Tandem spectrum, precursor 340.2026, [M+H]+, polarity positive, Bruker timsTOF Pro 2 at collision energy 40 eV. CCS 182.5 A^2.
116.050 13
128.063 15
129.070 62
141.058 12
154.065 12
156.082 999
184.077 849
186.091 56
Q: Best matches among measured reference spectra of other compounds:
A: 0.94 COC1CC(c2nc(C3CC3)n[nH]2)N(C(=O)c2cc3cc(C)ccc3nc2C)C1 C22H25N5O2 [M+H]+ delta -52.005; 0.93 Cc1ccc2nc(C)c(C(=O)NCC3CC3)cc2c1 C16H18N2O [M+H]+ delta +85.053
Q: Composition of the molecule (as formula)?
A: C20H25N3O2
Q: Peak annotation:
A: 186.091 C12H12NO+; 184.077 C12H10NO+; 156.082 C11H10N+
Q: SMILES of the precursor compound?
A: CCC(=O)NC1CCCN(C(=O)c2cc3cc(C)ccc3nc2C)C1
Q: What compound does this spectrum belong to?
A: N-[1-(2,6-dimethylquinoline-3-carbonyl)piperidin-3-yl]propanamide
